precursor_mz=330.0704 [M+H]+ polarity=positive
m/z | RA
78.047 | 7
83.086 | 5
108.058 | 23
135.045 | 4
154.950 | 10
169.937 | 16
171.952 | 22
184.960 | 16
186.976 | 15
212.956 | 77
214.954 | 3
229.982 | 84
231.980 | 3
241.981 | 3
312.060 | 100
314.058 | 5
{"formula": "C14H20BrNO3", "neutral_losses": "H2O (water) to 312.060", "diagnostic_ions": "135.045 = methylenedioxybenzyl or methoxybenzoyl", "name": "2-bromo-N-(3-hydroxy-2,3-dimethylbutan-2-yl)-5-methoxybenzamide", "smiles": "COc1ccc(Br)c(C(=O)NC(C)(C)C(C)(C)O)c1", "instrument": "Bruker timsTOF Pro 2", "collision_energy": "20/40/60 eV combined", "ccs": "164.0"}
